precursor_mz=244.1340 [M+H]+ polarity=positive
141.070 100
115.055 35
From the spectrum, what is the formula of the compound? C15H17NO2
Determine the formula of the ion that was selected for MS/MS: C15H18NO2+
Annotated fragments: 141.070 C11H9+
Structure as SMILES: CCN(CC(=O)O)Cc1ccc2ccccc2c1
MS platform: Bruker timsTOF Pro 2
Collision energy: stepped 20/40/60 eV
